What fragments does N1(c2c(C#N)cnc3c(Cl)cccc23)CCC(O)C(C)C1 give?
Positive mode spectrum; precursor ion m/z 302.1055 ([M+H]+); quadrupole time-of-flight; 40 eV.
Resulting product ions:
[302.1065 ... 17, 216.0327 ... 100, 215.0273 ... 4, 204.0332 ... 19, 189.0220 ... 2, 181.0642 ... 17, 180.0560 ... 15]
